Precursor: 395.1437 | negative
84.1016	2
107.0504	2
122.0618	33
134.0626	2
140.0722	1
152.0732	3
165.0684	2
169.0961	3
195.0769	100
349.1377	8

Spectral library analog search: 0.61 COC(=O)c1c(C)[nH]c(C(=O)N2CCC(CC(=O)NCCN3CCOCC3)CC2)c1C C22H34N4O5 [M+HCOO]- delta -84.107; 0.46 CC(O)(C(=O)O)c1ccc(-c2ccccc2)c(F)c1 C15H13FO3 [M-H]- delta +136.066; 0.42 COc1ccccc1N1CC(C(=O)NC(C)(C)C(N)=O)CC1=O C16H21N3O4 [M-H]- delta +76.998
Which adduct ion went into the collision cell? [M+HCOO]-
Neutral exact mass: 350.1453
State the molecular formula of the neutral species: C15H21F3N2O4
Any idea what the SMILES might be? NC(=O)C12CCOCC1CN(C(=O)C1(C(F)(F)F)CCOCC1)C2
MS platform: Bruker timsTOF Pro 2
Energy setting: 60 eV
Collision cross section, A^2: 179.5
